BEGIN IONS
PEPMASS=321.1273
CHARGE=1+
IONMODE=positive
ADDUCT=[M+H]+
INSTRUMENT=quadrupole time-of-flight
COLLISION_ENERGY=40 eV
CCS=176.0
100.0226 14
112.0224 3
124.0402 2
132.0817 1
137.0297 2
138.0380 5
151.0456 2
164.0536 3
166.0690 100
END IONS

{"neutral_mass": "320.1195", "precursor_ion": "C16H21N2O3S+", "formula": "C16H20N2O3S", "rdbe": "8", "groups": "amide; methoxy; furan; thiazole", "smiles": "COCc1ccc(C(=O)NC2(c3nc(C)cs3)CCCC2)o1", "name": "5-(methoxymethyl)-N-[1-(4-methyl-1,3-thiazol-2-yl)cyclopentyl]furan-2-carboxamide"}
